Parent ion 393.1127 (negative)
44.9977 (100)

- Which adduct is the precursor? [M+HCOO]-
- Suggest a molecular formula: C17H20N2O4S
- Canonical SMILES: S(=O)(=O)(c1ccc(C)cc1)n1ccc(C(=O)N2CCC(CO)C2)c1
- Instrument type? Orbitrap ID-X
- CE: 60% (normalized)
